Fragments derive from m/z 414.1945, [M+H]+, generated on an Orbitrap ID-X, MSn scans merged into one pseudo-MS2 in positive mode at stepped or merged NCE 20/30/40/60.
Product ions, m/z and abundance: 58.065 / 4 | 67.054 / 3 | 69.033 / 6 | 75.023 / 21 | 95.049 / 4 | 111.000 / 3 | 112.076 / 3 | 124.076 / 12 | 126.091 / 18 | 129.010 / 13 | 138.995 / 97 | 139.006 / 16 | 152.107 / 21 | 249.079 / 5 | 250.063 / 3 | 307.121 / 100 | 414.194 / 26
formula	C23H28ClN3O2
class	Benzene and substituted derivatives / Benzoyl derivatives
smiles	CN(CCCNC(=O)C1CCCN(C(=O)c2cccc(Cl)c2)C1)c1ccccc1
name	1-(3-chlorobenzoyl)-N-{3-[methyl(phenyl)amino]propyl}piperidine-3-carboxamide
